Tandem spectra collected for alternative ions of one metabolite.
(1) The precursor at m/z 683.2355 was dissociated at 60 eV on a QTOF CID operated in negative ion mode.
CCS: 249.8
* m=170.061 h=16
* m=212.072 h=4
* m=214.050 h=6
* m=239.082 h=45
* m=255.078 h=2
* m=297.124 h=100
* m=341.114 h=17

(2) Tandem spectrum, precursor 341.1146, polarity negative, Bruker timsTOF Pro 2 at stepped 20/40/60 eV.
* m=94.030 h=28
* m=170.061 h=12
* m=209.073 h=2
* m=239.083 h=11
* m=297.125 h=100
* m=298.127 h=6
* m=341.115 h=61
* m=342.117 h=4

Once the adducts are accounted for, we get 342.1214 from 683.2355 as [2M-H]-, 342.1219 from 341.1146 as [M-H]-.
formula	C18H18N2O5
fragments	from the [M-H]- precursor, 297.125 C17H17N2O3-; 239.083 C14H11N2O2-; 170.061 C11H8NO-; 94.030 C5H4NO-
smiles	O=C(O)CC1COCCN1C(=O)c1ccc(Oc2cccnc2)cc1
